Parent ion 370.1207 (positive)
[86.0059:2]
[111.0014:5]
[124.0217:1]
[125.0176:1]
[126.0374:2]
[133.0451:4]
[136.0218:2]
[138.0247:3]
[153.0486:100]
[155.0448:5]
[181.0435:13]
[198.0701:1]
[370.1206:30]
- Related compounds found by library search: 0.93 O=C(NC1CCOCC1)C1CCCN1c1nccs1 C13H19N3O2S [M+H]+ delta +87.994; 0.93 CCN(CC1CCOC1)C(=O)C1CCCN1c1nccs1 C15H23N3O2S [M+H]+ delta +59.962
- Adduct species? [M+H]+
- What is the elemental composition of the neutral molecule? C17H18F3N3OS
- Interpreted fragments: 181.0435 C8H9N2OS+, 153.0486 C7H9N2S+, 133.0451 C9H6F+, 111.0014 C4H3N2S+
- Moieties: amide, benzene ring, pyrrolidine, thiazole, trifluoromethyl
- Any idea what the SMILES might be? CC(NC(=O)C1CCCN1c1nccs1)c1ccccc1C(F)(F)F
- MS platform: Bruker timsTOF Pro 2
- Which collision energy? stepped 20/40/60 eV
- Collision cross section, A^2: 180.4
